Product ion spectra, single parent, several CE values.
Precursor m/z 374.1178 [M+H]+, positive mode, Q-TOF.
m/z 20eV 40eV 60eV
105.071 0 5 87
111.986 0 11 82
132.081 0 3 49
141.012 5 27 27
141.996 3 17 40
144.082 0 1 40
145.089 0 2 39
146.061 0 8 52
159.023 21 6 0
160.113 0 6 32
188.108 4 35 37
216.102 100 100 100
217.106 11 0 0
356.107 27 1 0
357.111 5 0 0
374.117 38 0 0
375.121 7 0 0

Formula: C18H19N3O4S
Smiles: N(Cc1nc(C(=O)O)cs1)C(=O)C1CCN(c2ccc(C)c(C)c2)C1=O
Name: 2-({[1-(3,4-dimethylphenyl)-2-oxopyrrolidin-3-yl]formamido}methyl)-1,3-thiazole-4-carboxylic acid
